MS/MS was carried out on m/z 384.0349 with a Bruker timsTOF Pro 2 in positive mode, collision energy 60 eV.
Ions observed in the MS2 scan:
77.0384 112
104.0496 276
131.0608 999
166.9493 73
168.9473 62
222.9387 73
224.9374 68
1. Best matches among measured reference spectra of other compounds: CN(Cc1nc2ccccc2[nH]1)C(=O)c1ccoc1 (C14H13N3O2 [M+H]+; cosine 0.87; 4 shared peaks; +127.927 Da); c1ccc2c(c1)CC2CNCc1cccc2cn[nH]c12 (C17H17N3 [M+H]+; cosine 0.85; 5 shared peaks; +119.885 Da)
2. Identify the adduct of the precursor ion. [M+H]+
3. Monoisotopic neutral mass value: 383.0269
4. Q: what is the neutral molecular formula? C18H14BrN3O2
5. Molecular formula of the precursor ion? C18H15BrN3O2+
6. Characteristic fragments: 77.0384 = phenyl
7. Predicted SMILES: CN(Cc1nc2ccccc2[nH]1)C(=O)c1cc2cccc(Br)c2o1
8. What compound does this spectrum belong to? N-[(1H-1,3-benzodiazol-2-yl)methyl]-7-bromo-N-methyl-1-benzofuran-2-carboxamide
